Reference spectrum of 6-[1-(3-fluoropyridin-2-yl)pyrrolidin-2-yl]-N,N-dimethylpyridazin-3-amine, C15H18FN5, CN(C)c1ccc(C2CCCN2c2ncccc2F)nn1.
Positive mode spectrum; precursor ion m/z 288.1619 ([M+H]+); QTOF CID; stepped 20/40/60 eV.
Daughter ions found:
<peaks>
176.119: 100
288.162: 18
161.095: 13
133.078: 10
131.062: 5
160.088: 5
106.066: 3
174.103: 3
91.055: 3
164.119: 3
268.156: 3
125.052: 2
146.073: 2
</peaks>
Ion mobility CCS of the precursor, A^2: 162.4
